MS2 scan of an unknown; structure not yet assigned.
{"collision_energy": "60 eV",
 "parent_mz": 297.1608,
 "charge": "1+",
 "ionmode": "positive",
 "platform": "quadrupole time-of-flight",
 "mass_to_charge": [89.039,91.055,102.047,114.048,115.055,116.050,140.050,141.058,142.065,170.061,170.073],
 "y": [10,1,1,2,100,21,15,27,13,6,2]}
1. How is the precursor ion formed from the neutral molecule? [M+H]+
2. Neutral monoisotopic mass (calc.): 296.1525
3. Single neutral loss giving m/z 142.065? C8H13NO2
4. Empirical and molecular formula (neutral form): C18H20N2O2
5. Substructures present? amide, nitrile, benzene ring
6. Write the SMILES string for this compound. N#CC1(c2ccc(C(=O)N3CC(C4CCOC4)C3)cc2)CC1
7. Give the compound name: 1-{4-[3-(oxolan-3-yl)azetidine-1-carbonyl]phenyl}cyclopropane-1-carbonitrile
